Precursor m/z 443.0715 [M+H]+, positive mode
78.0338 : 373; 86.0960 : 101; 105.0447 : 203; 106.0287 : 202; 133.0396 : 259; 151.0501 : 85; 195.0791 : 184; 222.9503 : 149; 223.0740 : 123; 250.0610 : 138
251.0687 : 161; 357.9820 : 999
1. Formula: C20H19BrN4O3
2. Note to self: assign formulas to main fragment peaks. 357.9820 C15H9BrN3O3+; 133.0396 C7H5N2O+; 106.0287 C6H4NO+; 105.0447 C6H5N2+; 78.0338 C5H4N+
3. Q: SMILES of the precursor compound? c1(-c2noc(-c3ccc(=O)n(CC(=O)NC4CCCC4)c3)n2)cccc(Br)c1
4. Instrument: Orbitrap ID-X, MSn scans merged into one pseudo-MS2
5. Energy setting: stepped or merged NCE 15/20/40/60
